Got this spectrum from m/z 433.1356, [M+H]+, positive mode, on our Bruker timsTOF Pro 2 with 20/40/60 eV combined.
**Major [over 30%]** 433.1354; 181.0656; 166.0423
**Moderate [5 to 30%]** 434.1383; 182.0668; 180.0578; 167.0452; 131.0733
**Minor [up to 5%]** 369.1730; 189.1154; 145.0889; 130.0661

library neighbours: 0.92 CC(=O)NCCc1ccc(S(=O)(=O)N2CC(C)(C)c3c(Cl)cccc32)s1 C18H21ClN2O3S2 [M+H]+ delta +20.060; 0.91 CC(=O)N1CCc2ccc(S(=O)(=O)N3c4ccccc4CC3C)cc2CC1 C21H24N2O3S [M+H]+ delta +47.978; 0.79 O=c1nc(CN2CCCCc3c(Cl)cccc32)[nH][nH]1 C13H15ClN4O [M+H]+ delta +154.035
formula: C22H25ClN2O3S
fragments: 180.0578 C10H11ClN+, 166.0423 C9H9ClN+, 145.0889 C10H11N+, 131.0733 C9H9N+, 130.0661 C9H8N+
smiles: CC(=O)N1CCc2ccc(S(=O)(=O)N3CC(C)(C)c4c(Cl)cccc43)cc2CC1
